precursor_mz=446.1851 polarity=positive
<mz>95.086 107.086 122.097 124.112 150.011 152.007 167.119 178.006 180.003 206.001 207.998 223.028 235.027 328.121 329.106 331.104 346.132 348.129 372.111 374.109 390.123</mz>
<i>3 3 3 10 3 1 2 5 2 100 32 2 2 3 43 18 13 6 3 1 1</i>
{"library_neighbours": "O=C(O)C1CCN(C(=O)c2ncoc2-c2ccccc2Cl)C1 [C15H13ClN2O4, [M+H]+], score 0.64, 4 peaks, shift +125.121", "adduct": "[M+H]+", "candidate_formulas": "C23H28ClN3O4 (+2.2 ppm), C19H34Cl2FNO5 (-4.5 ppm), C19H32N3O5PS (-5.0 ppm), C13H32ClN9O2S2 (-6.9 ppm), C15H27ClF3N7O3 (-8.5 ppm); 177 CHNOPSFCl formulas within 10 ppm", "formula": "C23H28ClN3O4", "neutral_losses": "C5H8O2 (a Boc group, as isobutene + CO2) to 346.132", "groups": "amide, carbamate, benzene ring, pyrrolidine, aryl chloride", "smiles": "CC(C)(C)OC(=O)NC1CCCC2CN(C(=O)c3ncoc3-c3ccccc3Cl)CC21", "instrument": "Bruker timsTOF Pro 2", "collision_energy": "40 eV", "ccs": "199.4"}
